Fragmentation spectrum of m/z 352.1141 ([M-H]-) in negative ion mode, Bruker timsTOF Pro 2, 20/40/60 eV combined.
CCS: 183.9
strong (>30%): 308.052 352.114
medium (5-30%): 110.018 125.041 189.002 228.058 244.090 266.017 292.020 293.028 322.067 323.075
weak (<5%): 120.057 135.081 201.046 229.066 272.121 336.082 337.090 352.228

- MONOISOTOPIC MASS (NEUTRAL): 353.1209
- Which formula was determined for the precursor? C16H19FN3O3S-
- Which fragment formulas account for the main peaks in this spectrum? 323.075 C14H14FN3O3S-; 322.067 C14H13FN3O3S-; 308.052 C13H11FN3O3S-; 293.028 C12H8FN3O3S-; 189.002 C7H6FO3S-; 125.041 C7H6FO-
- What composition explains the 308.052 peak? C13H11FN3O3S-
- Loss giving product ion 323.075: C2H5
- Which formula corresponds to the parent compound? C16H20FN3O3S
- Determine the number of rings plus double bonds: 8
- Functional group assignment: methoxy; aniline nitrogen; sulfonamide; benzene ring; pyridine; aryl fluoride
- Assigned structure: N(c1ccc(N(CC)CC)nc1)S(=O)(=O)c1ccc(F)c(OC)c1
